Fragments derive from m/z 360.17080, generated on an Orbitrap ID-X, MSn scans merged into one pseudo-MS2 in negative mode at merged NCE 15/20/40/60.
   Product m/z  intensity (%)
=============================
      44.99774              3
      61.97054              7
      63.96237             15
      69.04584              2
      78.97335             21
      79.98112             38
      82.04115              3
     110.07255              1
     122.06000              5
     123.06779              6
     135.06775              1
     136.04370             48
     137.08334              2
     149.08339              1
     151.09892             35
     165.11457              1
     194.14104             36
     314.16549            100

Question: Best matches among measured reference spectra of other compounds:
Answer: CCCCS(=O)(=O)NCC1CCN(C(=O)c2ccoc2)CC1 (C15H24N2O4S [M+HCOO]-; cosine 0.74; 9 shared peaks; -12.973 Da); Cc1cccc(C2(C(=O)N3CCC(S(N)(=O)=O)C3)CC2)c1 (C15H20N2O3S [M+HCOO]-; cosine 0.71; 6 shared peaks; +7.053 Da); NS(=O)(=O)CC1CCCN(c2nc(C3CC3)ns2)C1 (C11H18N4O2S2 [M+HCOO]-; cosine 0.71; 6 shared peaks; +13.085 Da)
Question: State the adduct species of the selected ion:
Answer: [M+HCOO]-
Question: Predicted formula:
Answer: C13H25N5O2S
Question: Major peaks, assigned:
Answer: 314.16549 C13H24N5O2S-, 194.14104 C9H16N5-, 151.09892 C7H11N4-, 136.04370 C4H10NO2S-, 79.98112 H2NO2S-
Question: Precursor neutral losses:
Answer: CH2O2 (formic acid from the adduct) to 314.16549
Question: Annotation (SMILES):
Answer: CCCCS(=O)(=O)NCCNc1cc(NCC)nc(C)n1
